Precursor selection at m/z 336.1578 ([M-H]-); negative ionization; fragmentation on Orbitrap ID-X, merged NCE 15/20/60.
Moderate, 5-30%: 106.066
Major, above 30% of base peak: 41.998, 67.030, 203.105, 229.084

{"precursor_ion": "C17H18N7O-", "fragments": "229.084 C10H9N6O-, 203.105 C9H11N6-, 106.066 C7H8N-, 67.030 C3H3N2-, 41.998 CNO-", "formula": "C17H19N7O", "groups": "urea; benzene ring; pyrazole", "smiles": "Cc1ccc(NC(=O)NCCNc2ccc(-n3cccn3)nn2)cc1"}
